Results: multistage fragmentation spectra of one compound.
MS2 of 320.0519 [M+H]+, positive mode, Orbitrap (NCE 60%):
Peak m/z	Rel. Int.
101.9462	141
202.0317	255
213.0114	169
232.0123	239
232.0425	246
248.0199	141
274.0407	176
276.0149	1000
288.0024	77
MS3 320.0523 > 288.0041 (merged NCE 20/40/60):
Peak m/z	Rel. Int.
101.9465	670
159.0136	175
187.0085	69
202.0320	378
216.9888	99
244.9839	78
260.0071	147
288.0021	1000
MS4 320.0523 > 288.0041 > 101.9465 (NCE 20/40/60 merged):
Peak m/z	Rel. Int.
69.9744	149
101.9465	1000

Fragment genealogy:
C14H14N3O2S2+ -(CH6N)-> C13H8N2O2S2+
- Deduce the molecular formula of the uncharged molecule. C14H13N3O2S2
- What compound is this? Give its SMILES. COc1cccc(-c2cc3nc(SC)n(N)c(=O)c3s2)c1
